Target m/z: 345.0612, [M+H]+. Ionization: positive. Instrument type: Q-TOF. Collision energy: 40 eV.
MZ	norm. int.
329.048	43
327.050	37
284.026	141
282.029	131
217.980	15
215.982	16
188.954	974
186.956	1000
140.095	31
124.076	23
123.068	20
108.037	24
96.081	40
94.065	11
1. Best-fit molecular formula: C14H18BrFN2O2
2. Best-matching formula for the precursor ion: C14H19BrFN2O2+
3. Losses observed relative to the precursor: H2O (water) to 327.050
4. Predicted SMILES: C(C(N)=O)C1(O)CCCN(Cc2ccc(Br)cc2F)C1
5. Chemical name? 2-{1-[(4-bromo-2-fluorophenyl)methyl]-3-hydroxypiperidin-3-yl}acetamide
